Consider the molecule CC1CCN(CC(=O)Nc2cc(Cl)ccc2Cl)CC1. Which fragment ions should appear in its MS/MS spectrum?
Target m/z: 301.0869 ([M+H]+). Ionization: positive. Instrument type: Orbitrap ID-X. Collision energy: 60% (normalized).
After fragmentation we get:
# abundant [>30%]
112.112 [C7H14N+]; 70.065 [C4H8N+]
# less abundant [5-30%]
44.049 [C2H6N+]; 69.069 [C5H9+]
